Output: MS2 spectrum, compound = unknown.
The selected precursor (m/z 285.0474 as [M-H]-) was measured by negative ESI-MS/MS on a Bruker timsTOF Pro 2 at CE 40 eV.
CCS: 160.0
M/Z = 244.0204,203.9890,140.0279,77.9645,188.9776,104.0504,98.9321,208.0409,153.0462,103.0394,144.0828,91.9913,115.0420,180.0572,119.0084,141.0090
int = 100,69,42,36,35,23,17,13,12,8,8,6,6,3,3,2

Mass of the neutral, [M-H]- basis: 285.0474 + 1.0073 = 286.0547 Da
50 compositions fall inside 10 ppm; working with C12H15ClN2O2S (+1.4 ppm; RDBE 6).
Main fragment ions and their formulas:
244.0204 C10H11ClNO2S-, loss of C2H3N
203.9890 C7H7ClNO2S-, loss of C5H7N
188.9776 C7H6ClO2S-, loss of C5H8N2
77.9645 NO2S-, loss of C12H14ClN
Bond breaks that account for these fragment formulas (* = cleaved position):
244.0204 *C(CC)NS(=O)(=O)c1cc(C)ccc1Cl
203.9890 *NS(=O)(=O)c1cc(C)ccc1Cl
188.9776 *S(=O)(=O)c1cc(C)ccc1Cl
77.9645 *NS(*)(=O)=O
Identified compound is 2-chloro-N-(1-cyanobutan-2-yl)-5-methylbenzene-1-sulfonamide; C12H15ClN2O2S; CCC(CC#N)NS(=O)(=O)c1cc(C)ccc1Cl
